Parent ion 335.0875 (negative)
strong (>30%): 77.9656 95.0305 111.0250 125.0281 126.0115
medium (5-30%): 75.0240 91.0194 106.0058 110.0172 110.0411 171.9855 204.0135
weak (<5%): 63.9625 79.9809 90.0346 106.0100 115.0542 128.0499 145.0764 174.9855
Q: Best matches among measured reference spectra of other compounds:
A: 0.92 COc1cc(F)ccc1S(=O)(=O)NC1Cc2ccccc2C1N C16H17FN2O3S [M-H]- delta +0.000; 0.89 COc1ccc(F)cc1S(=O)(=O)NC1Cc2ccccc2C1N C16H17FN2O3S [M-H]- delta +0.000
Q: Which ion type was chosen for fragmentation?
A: [M-H]-
Q: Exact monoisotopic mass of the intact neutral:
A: 336.0944
Q: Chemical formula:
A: C16H17FN2O3S
Q: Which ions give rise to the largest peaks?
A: 111.0250 C6H4FO-; 110.0172 C6H3FO-; 95.0305 C6H4F-; 77.9656 NO2S-; 75.0240 C6H3-
Q: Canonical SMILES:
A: COc1c(F)cccc1S(=O)(=O)NC1Cc2ccccc2C1N
Q: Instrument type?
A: Bruker timsTOF Pro 2
Q: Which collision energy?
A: 60 eV
Q: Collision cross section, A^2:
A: 173.1
